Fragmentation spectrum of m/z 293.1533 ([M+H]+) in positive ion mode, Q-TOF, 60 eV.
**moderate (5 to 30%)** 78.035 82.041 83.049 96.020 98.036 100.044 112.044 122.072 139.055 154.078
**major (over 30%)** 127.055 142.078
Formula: C13H17FN6O
Name: 6-ethyl-5-fluoro-N-{[(2S,3S)-2-(1H-1,2,4-triazol-5-yl)oxolan-3-yl]methyl}pyrimidin-4-amine
Smiles: CCc1ncnc(NCC2CCOC2c2ncn[nH]2)c1F
